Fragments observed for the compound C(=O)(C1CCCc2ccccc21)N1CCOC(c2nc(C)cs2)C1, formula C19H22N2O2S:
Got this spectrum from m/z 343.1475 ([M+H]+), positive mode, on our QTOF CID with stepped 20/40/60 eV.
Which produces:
LARGE, over 30% | 131.086 / 185.075 / 343.148
MEDIUM, 5 to 30% | 91.055 / 114.038 / 116.062 / 129.070
SMALL, up to 5% | 72.045 / 115.055 / 244.134 / 272.111
